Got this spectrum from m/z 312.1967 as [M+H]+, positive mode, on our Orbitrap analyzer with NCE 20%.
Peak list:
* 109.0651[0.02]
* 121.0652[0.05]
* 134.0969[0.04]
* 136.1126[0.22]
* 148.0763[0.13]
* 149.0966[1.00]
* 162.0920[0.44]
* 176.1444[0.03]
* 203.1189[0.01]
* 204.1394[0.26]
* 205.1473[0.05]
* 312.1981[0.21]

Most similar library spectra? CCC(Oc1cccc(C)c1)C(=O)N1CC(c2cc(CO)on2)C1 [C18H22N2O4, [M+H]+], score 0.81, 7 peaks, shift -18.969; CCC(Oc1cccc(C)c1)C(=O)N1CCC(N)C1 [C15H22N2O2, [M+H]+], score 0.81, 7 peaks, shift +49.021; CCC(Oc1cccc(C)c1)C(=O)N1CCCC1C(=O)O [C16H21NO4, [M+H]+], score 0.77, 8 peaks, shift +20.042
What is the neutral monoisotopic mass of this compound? 311.1885
Which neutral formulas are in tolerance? C13H25N7S (+0.7 ppm), C20H25NO2 (+2.9 ppm), C10H26FN7OS (-3.0 ppm); 11 CHNOPSFCl formulas within 5 ppm
Proposed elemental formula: C20H25NO2
Moieties: amide, benzene ring
Q: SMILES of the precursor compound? CCC(Oc1cccc(C)c1)C(=O)Nc1c(C)cc(C)cc1C
What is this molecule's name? 2-(3-methylphenoxy)-N-(2,4,6-trimethylphenyl)butanamide
